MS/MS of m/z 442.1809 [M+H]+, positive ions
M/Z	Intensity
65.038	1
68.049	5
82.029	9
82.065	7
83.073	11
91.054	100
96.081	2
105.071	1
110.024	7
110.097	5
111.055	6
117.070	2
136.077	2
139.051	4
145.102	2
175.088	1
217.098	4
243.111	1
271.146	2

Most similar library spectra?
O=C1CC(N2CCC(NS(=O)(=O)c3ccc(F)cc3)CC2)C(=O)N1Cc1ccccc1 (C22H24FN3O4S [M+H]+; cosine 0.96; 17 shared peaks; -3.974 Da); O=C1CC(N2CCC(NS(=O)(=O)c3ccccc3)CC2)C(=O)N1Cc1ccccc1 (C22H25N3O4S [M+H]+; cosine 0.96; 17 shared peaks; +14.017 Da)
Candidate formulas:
C23H27N3O4S (+3.2 ppm), C14H27N5O11 (+6.6 ppm), C17H29ClF5NO4 (+7.0 ppm); 170 CHNOPSFCl formulas within 10 ppm
Formula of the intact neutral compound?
C23H27N3O4S
Identify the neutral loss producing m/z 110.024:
C18H24N2O2S
Compound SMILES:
c1c(C)cccc1S(=O)(=O)NC1CCN(C2CC(=O)N(Cc3ccccc3)C2=O)CC1
State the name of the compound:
N-[1-(1-benzyl-2,5-dioxopyrrolidin-3-yl)piperidin-4-yl]-3-methylbenzene-1-sulfonamide
Instrument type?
Bruker timsTOF Pro 2
Energy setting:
60 eV
CCS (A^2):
205.1
